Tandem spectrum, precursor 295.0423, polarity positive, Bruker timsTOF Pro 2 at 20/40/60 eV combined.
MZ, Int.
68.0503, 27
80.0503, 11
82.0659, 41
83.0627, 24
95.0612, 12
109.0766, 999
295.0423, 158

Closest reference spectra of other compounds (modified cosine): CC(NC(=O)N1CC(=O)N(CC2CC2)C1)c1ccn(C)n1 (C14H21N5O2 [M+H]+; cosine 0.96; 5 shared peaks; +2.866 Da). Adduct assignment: [M+H]+. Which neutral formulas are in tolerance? C9H12ClFN4O2S (-1.1 ppm), C12H11ClN4OS (+2.8 ppm), C11H11N4O2PS (+3.4 ppm), C7H16FO7PS (+4.0 ppm), C7H11ClF4N4S (+7.2 ppm); 67 CHNOPSFCl formulas within 10 ppm. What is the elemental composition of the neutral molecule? C12H11ClN4OS. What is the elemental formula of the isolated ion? C12H12ClN4OS+. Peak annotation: 109.0766 C6H9N2+. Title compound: 3-(2-chlorothiophen-3-yl)-5-[1-(1-methyl-1H-pyrazol-4-yl)ethyl]-1,2,4-oxadiazole. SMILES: CC(c1cnn(C)c1)c1nc(-c2ccsc2Cl)no1.
